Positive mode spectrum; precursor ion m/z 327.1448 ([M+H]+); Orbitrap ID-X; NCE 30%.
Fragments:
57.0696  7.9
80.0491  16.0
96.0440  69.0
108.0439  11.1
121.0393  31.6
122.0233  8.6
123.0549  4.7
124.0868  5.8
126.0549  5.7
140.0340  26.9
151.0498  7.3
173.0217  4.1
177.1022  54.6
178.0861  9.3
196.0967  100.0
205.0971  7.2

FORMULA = C17H18N4O3
GROUPS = pyridine
SMILES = CC(C)Cn1cccc(-c2nc(Cn3ccccc3=O)no2)c1=O
